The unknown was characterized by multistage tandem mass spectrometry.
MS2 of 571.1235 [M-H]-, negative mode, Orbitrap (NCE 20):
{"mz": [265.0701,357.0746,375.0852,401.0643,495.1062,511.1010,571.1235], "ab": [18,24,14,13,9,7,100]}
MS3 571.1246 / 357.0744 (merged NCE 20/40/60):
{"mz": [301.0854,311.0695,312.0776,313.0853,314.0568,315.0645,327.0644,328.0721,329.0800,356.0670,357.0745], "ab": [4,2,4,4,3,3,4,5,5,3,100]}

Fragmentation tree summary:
C31H23O11-, minus C9H10O6 gives C22H13O5-
{"formula": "C31H24O11", "class": "Benzopyrans / 1-benzopyrans", "smiles": "C1(O)=C2C(=O)CCC(O)C2(C(=O)OC)Oc2cc3c(c(O)c21)C1C=CC2(C3)C(=O)c3cc(C)cc(O)c3C(O)=C2C1=O", "name": "Xanthoquinodin A1", "main_genus": "Humicola"}
